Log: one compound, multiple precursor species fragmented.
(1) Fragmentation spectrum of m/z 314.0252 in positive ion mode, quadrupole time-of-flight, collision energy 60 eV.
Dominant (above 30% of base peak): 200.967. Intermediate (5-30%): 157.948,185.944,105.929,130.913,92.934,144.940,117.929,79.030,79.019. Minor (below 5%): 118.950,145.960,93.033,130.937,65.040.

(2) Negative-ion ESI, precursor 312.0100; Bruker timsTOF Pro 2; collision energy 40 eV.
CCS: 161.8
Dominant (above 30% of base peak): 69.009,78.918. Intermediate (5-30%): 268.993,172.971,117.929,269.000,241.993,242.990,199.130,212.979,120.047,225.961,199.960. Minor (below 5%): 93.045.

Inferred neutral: 313.0179 from 314.0252 as [M+H]+; 313.0173 from 312.0100 as [M-H]-
FORMULA: C10H12BrN5O2
FRAGMENTS: from the [M-H]- precursor, 241.993 C8H9BrN3O-, 225.961 C7H5BrN3O-, 172.971 C5H6BrN2-, 78.918 Br-, 69.009 C2HN2O-
SMILES: c1(C(=O)N(C)Cc2ncon2)[nH]nc(CC)c1Br
